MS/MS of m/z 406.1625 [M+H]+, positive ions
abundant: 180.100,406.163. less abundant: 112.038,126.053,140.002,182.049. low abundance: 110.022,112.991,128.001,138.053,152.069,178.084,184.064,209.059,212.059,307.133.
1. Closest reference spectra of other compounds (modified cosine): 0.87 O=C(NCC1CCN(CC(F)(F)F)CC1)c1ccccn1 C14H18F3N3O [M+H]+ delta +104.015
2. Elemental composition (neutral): C17H23ClF3N5O
3. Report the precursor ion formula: C17H24ClF3N5O+
4. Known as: 5-chloro-2-(pyrrolidin-1-yl)-N-{[1-(2,2,2-trifluoroethyl)piperidin-4-yl]methyl}pyrimidine-4-carboxamide
5. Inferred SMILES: O=C(NCC1CCN(CC(F)(F)F)CC1)c1nc(N2CCCC2)ncc1Cl
6. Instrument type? Bruker timsTOF Pro 2
7. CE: stepped 20/40/60 eV
8. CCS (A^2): 197.0
